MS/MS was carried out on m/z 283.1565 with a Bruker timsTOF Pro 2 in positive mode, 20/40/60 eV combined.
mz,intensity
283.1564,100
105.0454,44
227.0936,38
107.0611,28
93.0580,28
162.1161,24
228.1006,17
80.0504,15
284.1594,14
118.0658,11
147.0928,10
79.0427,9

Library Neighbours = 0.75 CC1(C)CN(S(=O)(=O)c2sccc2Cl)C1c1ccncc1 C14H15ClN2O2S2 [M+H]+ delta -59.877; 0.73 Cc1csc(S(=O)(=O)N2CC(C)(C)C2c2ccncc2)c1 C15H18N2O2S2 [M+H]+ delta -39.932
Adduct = [M+H]+
Formula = C16H18N4O
Name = 2-[3,3-dimethyl-2-(pyridin-4-yl)azetidine-1-carbonyl]-5-methylpyrazine
Smiles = Cc1cnc(C(=O)N2CC(C)(C)C2c2ccncc2)cn1
